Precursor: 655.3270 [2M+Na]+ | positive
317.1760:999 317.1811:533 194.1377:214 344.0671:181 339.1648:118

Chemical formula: C17H21FN4O
Instrument: Bruker timsTOF Pro 2
CE: 40 eV
Collision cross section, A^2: 269.8
